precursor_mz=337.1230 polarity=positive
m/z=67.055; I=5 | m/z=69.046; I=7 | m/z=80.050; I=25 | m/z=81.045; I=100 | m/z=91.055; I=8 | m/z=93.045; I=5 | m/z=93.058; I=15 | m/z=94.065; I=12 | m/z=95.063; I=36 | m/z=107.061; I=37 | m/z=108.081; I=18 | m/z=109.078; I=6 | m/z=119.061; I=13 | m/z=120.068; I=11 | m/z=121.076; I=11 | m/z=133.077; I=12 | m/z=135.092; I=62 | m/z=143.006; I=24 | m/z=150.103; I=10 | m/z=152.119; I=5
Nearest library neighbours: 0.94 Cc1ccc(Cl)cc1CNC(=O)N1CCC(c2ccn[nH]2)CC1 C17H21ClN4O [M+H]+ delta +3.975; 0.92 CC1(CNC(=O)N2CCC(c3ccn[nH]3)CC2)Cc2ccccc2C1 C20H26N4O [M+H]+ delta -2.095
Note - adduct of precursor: [M+H]+
Which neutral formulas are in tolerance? C16H18ClFN4O (+1.2 ppm), C15H25ClO4S (-1.4 ppm), C13H21F5O2S (-7.5 ppm); 76 CHNOPSFCl formulas within 10 ppm
Best-fit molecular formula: C16H18ClFN4O
Write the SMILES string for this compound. O=C(NCc1ccc(Cl)cc1F)N1CCC(c2ccn[nH]2)CC1
Instrument: Bruker timsTOF Pro 2
Which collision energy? 60 eV
Collision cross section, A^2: 167.9
